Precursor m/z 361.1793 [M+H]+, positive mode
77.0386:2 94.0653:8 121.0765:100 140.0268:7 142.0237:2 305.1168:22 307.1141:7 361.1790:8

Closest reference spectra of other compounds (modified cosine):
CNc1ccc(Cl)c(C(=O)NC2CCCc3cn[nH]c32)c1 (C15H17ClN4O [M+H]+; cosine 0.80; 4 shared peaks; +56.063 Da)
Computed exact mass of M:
360.1717
Candidate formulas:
C19H25ClN4O (+0.9 ppm), C12H28N2O10 (-6.6 ppm), C18H26F2O5 (-7.8 ppm); 67 CHNOPSFCl formulas within 10 ppm
Formula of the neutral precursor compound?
C19H25ClN4O
Key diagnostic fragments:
77.0386 = phenyl
Functional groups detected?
amide; aniline nitrogen; benzene ring; pyrazole; aryl chloride
Proposed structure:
CC(C)(C)n1ncc2c1CCCC2NC(=O)CNc1ccccc1Cl
What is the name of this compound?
N-(1-tert-butyl-4,5,6,7-tetrahydro-1H-indazol-4-yl)-2-[(2-chlorophenyl)amino]acetamide
Instrument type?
Bruker timsTOF Pro 2
Which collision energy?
stepped 20/40/60 eV
Collision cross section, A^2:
185.9
